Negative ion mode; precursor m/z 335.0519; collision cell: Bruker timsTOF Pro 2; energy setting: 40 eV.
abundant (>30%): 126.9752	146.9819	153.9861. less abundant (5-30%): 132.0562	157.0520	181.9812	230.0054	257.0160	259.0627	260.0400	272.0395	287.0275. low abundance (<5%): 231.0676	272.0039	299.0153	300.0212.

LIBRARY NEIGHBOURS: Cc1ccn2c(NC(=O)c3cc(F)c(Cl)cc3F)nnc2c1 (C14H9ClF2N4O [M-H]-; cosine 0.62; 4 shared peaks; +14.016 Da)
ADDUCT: [M-H]-
CANDIDATE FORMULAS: C15H11ClF2N4O (+0.7 ppm), C10H17ClF3N2O3P (-7.6 ppm), C14H16F3O2PS (+9.2 ppm); 117 CHNOPSFCl formulas within 10 ppm
FORMULA: C15H11ClF2N4O
GROUPS: amide; benzene ring; pyridine; pyrazole; aryl fluoride; aryl chloride
SMILES: Cn1ncc2cc(C(=O)NCc3cc(F)c(Cl)cc3F)cnc21
